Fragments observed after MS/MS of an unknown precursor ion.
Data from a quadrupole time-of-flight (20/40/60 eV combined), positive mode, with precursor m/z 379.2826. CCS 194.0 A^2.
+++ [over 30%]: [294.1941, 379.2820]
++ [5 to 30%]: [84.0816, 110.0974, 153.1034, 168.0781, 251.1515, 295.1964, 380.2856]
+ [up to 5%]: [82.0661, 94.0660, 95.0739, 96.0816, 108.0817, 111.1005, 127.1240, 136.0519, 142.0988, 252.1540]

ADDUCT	[M+H]+
FRAGMENTS	294.1941 C14H24N5O2+; 251.1515 C12H19N4O2+; 110.0974 C7H12N+
NEUTRAL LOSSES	C5H11N (piperidine) to 294.1941
FORMULA	C19H34N6O2
SMILES	C1CCN(C2(CNC(=O)Nc3cnn(CCOC)c3)CCN(C)CC2)CC1
